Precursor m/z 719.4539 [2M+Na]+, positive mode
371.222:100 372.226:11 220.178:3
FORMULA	C19H29FN4O
FRAGMENTS	371.222 C19H29FN4NaO+
INSTRUMENT	Bruker timsTOF Pro 2
COLLISION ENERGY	40 eV
CCS	279.1
